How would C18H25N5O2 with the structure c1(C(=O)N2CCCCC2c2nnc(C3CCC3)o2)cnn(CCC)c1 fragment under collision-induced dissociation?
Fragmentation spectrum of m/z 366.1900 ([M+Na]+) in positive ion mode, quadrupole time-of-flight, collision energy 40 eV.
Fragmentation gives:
95.0244;11(C4H3N2O+) 131.0580;4(C6H8N2Na+) 137.0715;100(C7H9N2O+) 220.1442;2(C12H18N3O+) 242.1256;7(C12H17N3NaO+) 269.1400;4 338.1574;6(C16H21N5NaO2+) 366.1888;18(C18H25N5NaO2+)
Ion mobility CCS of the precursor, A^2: 200.3
